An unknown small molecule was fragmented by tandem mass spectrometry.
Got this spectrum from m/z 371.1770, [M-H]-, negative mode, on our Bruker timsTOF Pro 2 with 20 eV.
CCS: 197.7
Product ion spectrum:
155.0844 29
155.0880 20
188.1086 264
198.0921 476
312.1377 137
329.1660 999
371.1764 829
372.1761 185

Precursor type [M-H]-; M(neutral) = 371.1770 + 1.0073 = 372.1843 Da.
Taking C24H24N2O2 from the 70 candidates at 10 ppm (+1.3 ppm error, RDBE 14).
Product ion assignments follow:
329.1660 C22H21N2O-, loss of ketene (C2H2O)
312.1377 C22H18NO-, loss of C2H5NO
198.0921 C13H12NO-, loss of C11H11NO
188.1086 C12H14NO-, loss of C12H9NO
Fragment-to-structure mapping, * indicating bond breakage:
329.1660 *N1CCc2ccccc2C1CC(=O)NCc1ccc2ccccc2c1
312.1377 *CCc1ccccc1C(*)CC(=O)NCc1ccc2ccccc2c1
198.0921 *CC(=O)NCc1ccc2ccccc2c1
188.1086 *CC1c2ccccc2CCN1C(C)=O
The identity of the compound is CC(=O)N1CCc2ccccc2C1CC(=O)NCc1ccc2ccccc2c1, formula C24H24N2O2.
